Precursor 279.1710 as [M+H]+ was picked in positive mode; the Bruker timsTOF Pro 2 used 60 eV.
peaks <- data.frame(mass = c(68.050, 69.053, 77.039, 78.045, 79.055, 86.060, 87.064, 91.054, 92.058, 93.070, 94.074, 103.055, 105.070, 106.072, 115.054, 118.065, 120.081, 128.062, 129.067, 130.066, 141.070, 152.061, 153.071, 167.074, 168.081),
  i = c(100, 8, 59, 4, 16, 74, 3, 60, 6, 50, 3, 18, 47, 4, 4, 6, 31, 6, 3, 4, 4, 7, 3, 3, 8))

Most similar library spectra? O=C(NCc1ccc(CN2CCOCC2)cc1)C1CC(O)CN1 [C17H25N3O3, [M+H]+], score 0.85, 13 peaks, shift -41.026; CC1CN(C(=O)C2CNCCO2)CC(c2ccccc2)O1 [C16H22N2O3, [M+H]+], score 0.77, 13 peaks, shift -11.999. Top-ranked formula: C15H22N2O3. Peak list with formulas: 93.070 C7H9+, 91.054 C7H7+, 86.060 C4H8NO+, 77.039 C6H5+, 68.050 C4H6N+. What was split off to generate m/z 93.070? C8H14N2O3. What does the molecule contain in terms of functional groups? amide, alcohol, secondary amine, benzene ring, pyrrolidine. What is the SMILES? CCOCc1ccccc1CNC(=O)C1CC(O)CN1.
